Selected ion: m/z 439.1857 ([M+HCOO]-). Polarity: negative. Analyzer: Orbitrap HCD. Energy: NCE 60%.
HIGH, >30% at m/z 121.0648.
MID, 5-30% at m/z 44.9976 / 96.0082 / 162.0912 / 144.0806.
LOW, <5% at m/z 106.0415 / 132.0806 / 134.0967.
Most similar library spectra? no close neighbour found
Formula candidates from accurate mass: C16H31N2O7P (+1.5 ppm), C11H23F5N8O2 (+2.8 ppm), C10H29Cl2FN10O (-3.0 ppm), C23H26N2O4 (-4.5 ppm); 45 CHNOPSFCl formulas within 5 ppm
Write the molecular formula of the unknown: C23H26N2O4
Give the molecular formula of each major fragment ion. 162.0912 C10H12NO-; 144.0806 C10H10N-; 121.0648 C8H9O-; 106.0415 C7H6O-; 44.9976 CHO2-
Give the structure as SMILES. CCOC(=O)C(Cc1c[nH]c2ccccc12)NC(=O)COc1ccc(CC)cc1
